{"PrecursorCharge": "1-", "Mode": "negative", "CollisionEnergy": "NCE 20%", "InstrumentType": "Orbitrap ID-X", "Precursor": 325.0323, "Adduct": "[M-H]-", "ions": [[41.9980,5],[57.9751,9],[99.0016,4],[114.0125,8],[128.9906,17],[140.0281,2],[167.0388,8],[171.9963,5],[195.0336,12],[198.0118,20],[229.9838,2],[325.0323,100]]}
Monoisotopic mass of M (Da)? 326.0404
Give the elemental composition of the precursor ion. C13H11ClFN4OS-
What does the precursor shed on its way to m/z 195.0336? C4H3FN2S
Characteristic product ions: 41.9980 = cyanate
What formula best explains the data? C13H12ClFN4OS
Compound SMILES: Cc1nnc(N2CC(NC(=O)c3cc(F)cc(Cl)c3)C2)s1
